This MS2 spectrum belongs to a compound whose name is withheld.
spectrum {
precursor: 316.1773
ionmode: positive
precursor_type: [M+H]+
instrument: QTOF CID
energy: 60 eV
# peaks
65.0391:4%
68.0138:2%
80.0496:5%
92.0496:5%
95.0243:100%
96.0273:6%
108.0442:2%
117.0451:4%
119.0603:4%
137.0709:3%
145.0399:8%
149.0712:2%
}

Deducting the [M+H]+ adduct from the precursor gives 316.1773 - 1.0073 = 315.1700 Da.
Mass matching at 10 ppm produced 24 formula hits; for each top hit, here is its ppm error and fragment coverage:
C16H21N5O2 +1.6 ppm, 96%
C11H22ClN9 +4.3 ppm, 92%
C14H20F3N5 +9.3 ppm, 89%
C11H19F2N9 -9.9 ppm, 94%
The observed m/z 68.0138 matches C3H2NO+, which is contained in C16H21N5O2 and absent from C11H19F2N9.
The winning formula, C16H21N5O2, shows a +1.6 ppm deviation and RDBE 9.
Peak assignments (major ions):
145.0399 C8H5N2O+, loss of C8H17N3O
137.0709 C7H9N2O+, loss of C9H13N3O
119.0603 C7H7N2+, loss of C9H15N3O2
117.0451 C7H5N2+, loss of C9H17N3O2
95.0243 C4H3N2O+, loss of C12H19N3O
92.0496 C6H6N+, loss of C10H16N4O2
Substructures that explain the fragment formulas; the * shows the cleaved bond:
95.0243 *C(=O)c1cnn(*)c1
Structure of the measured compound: 3-methyl-7-[1-(2-methylpropyl)-1H-pyrazole-4-carbonyl]-3H,4H,5H,6H,7H,8H-pyrido[3,4-d]pyrimidin-4-one, C16H21N5O2, CC(C)Cn1cc(C(=O)N2CCc3c(ncn(C)c3=O)C2)cn1.
